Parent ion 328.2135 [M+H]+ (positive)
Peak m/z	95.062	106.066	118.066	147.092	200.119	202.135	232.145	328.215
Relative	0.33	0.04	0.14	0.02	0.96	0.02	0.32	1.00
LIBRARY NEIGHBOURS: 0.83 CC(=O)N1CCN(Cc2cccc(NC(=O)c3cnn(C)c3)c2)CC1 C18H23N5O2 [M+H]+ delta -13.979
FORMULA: C18H25N5O
FRAGMENTS: 232.145 C13H18N3O+; 200.119 C12H14N3+; 118.066 C8H8N+; 106.066 C7H8N+; 95.062 C5H7N2+
SMILES: c1ccc(NCc2ccnn2C)cc1CN1CCN(C(C)=O)CC1
INSTRUMENT: Bruker timsTOF Pro 2
COLLISION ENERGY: 20 eV
CCS: 169.6
